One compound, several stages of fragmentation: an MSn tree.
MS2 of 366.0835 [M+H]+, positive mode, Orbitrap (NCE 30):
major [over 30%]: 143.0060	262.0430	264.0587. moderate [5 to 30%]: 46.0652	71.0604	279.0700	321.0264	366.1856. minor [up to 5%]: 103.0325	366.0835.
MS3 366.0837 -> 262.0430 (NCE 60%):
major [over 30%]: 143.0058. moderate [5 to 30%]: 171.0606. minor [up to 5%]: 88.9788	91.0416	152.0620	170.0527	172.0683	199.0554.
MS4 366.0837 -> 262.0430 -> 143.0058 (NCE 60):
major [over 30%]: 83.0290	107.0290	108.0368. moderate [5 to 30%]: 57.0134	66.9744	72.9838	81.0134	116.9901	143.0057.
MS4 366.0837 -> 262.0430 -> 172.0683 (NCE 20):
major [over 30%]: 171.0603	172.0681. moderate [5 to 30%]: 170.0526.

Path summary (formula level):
C17H18ClFN3OS+ -(C3H8N2S)-> C14H10ClFNO+ -(C7H5NO)-> C7H5ClF+
C17H18ClFN3OS+ -(C3H8N2S)-> C14H10ClFNO+ -(C2HClNO)-> C12H9F+
{"formula": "C17H17ClFN3OS", "smiles": "CCNC(=S)NN=Cc1cccc(OCc2c(F)cccc2Cl)c1"}
